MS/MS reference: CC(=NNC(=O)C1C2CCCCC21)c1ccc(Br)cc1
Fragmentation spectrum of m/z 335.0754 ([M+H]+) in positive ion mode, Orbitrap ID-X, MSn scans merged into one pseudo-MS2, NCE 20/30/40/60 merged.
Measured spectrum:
abundant, >30%: 76.0307 182.9553 195.9757 238.9817 335.0751
less abundant, 5-30%: 75.0229 83.0239 90.0463 94.0412 95.0854 104.0620 168.9647 172.9597 181.9599 197.9913 213.0023
